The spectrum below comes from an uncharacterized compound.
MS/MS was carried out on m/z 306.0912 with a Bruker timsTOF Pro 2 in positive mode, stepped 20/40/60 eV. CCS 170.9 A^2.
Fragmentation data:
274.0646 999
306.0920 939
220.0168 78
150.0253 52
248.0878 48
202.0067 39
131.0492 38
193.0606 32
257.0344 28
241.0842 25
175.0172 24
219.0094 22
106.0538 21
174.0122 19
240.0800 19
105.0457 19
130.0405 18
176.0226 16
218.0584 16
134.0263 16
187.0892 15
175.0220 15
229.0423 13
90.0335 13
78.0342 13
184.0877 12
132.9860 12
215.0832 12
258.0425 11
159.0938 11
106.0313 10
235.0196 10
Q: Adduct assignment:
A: [M+H]+
Q: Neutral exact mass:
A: 305.0834
Q: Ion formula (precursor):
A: C14H16N3O3S+
Q: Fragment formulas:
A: 274.0646 C13H12N3O2S+, 248.0878 C12H14N3OS+, 220.0168 C9H6N3O2S+, 202.0067 C9H4N3OS+
Q: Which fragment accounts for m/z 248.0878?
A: C12H14N3OS+
Q: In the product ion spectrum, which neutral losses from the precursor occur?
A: CH4O (methanol) to 274.0646
Q: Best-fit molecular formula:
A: C14H15N3O3S
Q: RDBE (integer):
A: 9
Q: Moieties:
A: ester, methoxy, thioether, pyridine, pyrimidine
Q: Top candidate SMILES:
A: C=C(C)CSc1nc2nc(C)cc(C(=O)OC)c2c(=O)[nH]1
Q: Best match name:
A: methyl 7-methyl-2-[(2-methylprop-2-en-1-yl)sulfanyl]-4-oxo-3H,4H-pyrido[2,3-d]pyrimidine-5-carboxylate
